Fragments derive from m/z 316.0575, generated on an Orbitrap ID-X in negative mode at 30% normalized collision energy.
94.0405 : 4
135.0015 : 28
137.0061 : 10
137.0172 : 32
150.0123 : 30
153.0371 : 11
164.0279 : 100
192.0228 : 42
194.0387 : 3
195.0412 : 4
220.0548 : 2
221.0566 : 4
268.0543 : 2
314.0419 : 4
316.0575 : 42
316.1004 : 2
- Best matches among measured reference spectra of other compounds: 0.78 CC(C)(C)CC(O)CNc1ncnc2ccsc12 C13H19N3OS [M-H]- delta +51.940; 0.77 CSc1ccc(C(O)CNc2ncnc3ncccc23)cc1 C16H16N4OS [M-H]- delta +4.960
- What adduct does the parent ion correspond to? [M-H]-
- Give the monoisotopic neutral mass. 317.0657
- Composition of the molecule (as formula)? C15H15N3OS2
- Predicted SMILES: CSc1ccc(C(O)CNc2ncnc3ccsc23)cc1
